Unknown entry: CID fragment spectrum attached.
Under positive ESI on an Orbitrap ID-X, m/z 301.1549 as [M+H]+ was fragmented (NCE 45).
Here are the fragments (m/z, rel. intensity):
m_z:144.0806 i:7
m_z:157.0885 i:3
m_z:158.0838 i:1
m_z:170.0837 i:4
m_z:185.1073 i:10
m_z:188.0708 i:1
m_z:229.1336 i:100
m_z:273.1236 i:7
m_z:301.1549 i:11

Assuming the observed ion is [M+H]+, M is 301.1549 - 1.0073 = 300.1476 Da.
Within 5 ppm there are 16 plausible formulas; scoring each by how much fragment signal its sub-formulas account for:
C9H22ClFN6O2 -0.2 ppm, 81%
C8H22FN6O3P +0.4 ppm, 94%
C17H20N2O3 +0.8 ppm, 100%
C9H24N4O5S +2.9 ppm, 83%
C11H21N6O2P +4.2 ppm, 94%
Note: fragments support C17H20N2O3 best. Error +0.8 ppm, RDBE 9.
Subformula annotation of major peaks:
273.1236 C15H17N2O3+, loss of ethylene (C2H4)
229.1336 C14H17N2O+, loss of C3H4O2
185.1073 C12H13N2+, loss of C5H8O3
170.0837 C11H10N2+, loss of C6H11O3
144.0806 C10H10N+, loss of C7H11NO3
Fragment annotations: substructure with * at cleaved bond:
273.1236 *OC(=O)c1cnc2ccc(C)cc2c1N1CCOCC1
229.1336 *c1cnc2ccc(C)cc2c1N1CCOCC1
144.0806 *c1cnc2ccc(C)cc2c1*
The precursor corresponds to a C17H20N2O3 species with structure c12ccc(C)cc1c(N1CCOCC1)c(C(=O)OCC)cn2.
